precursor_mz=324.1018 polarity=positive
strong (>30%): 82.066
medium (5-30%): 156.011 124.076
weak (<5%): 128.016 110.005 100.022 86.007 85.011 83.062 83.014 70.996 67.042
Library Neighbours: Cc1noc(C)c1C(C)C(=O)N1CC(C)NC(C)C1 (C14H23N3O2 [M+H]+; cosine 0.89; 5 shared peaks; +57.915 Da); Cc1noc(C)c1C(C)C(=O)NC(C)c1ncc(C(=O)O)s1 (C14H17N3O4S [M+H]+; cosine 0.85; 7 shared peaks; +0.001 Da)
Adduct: [M+H]+
Formula: C14H17N3O4S
Precursor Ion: C14H18N3O4S+
Groups: carboxylic acid; amide; thiazole
Smiles: Cc1nc(CNC(=O)C(C)c2c(C)noc2C)sc1C(=O)O
Instrument: Bruker timsTOF Pro 2
Collision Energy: 60 eV
Ccs: 177.3
